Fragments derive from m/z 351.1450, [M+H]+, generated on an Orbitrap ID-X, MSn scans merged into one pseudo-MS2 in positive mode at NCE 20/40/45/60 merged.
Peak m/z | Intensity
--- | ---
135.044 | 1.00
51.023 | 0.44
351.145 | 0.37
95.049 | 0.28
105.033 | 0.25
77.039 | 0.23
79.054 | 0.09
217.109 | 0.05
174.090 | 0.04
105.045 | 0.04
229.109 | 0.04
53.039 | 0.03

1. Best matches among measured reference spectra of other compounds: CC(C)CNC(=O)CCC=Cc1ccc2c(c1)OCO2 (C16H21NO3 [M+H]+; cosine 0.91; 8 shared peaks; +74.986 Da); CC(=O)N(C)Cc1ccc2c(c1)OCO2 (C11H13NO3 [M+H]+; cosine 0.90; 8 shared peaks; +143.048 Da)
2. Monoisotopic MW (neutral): 350.1379
3. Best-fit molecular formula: C19H18N4O3
4. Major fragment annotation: 135.044 C8H7O2+; 105.033 C7H5O+; 95.049 C6H7O+
5. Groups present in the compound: methoxy, benzene ring, pyrimidine
6. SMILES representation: c1(CNc2cc(-c3cccc(OC)c3)nc(N)n2)ccc2c(c1)OCO2
